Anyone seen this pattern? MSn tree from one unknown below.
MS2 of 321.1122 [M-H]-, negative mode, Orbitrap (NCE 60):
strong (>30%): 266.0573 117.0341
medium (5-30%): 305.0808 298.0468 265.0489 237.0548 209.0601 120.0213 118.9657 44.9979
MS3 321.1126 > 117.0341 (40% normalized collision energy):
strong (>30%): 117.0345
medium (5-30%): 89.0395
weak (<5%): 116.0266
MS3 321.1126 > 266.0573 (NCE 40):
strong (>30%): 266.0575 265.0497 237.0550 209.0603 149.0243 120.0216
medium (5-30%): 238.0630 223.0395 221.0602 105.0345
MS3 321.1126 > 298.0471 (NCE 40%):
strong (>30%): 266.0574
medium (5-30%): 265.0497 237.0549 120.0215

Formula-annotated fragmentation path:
C20H17O4- -(C12H12O3)-> C8H5O-
C20H17O4- -(C4H7)-> C16H10O4-
Elemental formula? C20H18O4
Class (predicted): Flavonoids / Flavones
Where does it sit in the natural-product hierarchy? Shikimates and Phenylpropanoids; Flavonoids
Write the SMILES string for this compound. CC(C)=CCc1cc2c(=O)cc(-c3ccc(O)cc3)oc2cc1O
Which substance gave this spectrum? Licoflavone A
